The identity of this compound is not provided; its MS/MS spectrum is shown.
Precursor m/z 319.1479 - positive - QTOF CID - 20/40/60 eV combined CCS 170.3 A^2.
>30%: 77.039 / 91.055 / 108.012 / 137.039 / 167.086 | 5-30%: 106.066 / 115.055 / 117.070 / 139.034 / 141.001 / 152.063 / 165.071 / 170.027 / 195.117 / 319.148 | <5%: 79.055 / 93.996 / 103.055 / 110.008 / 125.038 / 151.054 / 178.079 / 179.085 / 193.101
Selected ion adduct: [M+H]+. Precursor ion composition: C17H23N2O2S+. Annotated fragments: 167.086 C13H11+; 91.055 C7H7+; 77.039 C6H5+. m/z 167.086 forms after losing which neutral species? C4H12N2O2S. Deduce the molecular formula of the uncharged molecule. C17H22N2O2S. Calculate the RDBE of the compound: 8. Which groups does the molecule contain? sulfonamide; benzene ring. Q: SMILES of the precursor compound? CN(C)S(=O)(=O)NCCC(c1ccccc1)c1ccccc1. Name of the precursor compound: [(3,3-diphenylpropyl)sulfamoyl]dimethylamine.
